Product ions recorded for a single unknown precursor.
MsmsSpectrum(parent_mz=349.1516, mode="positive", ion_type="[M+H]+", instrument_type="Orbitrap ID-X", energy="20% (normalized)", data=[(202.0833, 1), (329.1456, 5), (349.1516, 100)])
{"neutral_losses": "FH (hydrogen fluoride) to 329.1456", "formula": "C19H19F3N2O", "smiles": "C(c1cccc(C(F)(F)F)c1)N1CC2CC(C1)c1cccc(=O)n1C2"}
